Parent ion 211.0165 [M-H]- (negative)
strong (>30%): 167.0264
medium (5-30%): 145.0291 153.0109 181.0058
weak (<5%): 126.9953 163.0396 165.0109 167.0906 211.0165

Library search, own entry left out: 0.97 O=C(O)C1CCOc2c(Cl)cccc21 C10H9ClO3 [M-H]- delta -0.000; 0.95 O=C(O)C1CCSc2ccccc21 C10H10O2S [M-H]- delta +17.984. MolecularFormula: C10H9ClO3. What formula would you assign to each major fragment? 181.0058 C9H6ClO2-, 167.0264 C9H8ClO-, 153.0109 C8H6ClO-. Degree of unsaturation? 6. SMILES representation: c1cc2c(cc1Cl)C(C(=O)O)CCO2. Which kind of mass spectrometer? Orbitrap ID-X. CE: NCE 15/20/60 merged.
